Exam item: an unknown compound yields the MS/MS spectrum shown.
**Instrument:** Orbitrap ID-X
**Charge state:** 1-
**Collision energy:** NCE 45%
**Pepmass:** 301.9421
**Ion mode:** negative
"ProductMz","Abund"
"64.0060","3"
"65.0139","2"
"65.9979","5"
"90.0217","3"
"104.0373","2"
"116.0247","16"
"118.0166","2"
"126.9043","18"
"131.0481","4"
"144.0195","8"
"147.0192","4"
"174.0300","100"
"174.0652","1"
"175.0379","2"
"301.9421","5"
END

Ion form [M-H]-; neutral M computed as 301.9421 + 1.0073 = 302.9494.
The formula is C8H6IN3O2 (-3.6 ppm, RDBE 7).
The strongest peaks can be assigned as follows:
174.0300 C8H4N3O2-, loss of hydrogen iodide (HI)
144.0195 C7H2N3O-, loss of CH3IO
131.0481 C7H5N3-, loss of CIO2
126.9043 I-, loss of C8H5N3O2; iodide
116.0247 C6H2N3-, loss of C2H3IO2
Matched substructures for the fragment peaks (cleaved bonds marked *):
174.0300 *c1[nH]nc2ncc(C(=O)OC)cc12
144.0195 *C(=O)c1cnc2n[nH]c(*)c2c1
116.0247 *c1cnc2n[nH]c(*)c2c1
This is METHYL 3-IODO-1H-PYRAZOLO[3,4-B]PYRIDINE-5-CARBOXYLATE (C8H6IN3O2): c1nc2n[nH]c(I)c2cc1C(=O)OC
